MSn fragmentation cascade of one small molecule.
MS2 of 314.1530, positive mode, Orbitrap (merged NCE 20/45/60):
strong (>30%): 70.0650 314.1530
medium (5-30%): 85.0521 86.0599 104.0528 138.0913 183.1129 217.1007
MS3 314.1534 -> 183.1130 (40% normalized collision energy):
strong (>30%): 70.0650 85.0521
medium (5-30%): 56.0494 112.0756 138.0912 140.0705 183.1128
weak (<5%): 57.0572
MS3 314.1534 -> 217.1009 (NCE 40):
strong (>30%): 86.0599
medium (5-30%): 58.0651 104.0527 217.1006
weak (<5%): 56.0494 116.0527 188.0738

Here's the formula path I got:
C14H24N3O3S+ -(C5H9NOS)-> C9H15N2O2+
C14H24N3O3S+ -(C5H7NO)-> C9H17N2O2S+
ADDUCT	[M+H]+
FORMULA	C14H23N3O3S
SMILES	O=C1NCCCC1N1CCOC(C(=O)N2CCSCC2)C1
